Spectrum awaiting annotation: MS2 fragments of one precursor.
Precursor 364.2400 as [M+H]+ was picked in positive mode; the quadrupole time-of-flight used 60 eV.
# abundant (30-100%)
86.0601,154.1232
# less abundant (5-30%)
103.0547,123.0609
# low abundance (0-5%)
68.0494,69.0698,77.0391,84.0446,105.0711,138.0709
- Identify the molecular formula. C20H30FN3O2
- Key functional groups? amide; tertiary amine; benzene ring; morpholine; aryl fluoride
- Putative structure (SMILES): CN(C)Cc1cc(CNC(=O)C2COCCN2C2CCCC2)ccc1F
